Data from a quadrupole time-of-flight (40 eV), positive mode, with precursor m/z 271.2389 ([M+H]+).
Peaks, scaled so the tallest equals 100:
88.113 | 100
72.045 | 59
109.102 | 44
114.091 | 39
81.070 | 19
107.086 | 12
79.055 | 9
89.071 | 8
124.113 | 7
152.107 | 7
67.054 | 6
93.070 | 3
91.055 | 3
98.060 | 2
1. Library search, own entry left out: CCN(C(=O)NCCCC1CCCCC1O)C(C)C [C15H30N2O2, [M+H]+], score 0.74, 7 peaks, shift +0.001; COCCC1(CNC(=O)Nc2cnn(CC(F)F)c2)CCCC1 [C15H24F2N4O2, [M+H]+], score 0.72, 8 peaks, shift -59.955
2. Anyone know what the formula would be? C15H30N2O2
3. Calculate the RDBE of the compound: 2
4. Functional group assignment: methoxy, urea
5. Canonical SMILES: CCN(C(=O)NCCC1CCC(OC)CC1)C(C)C
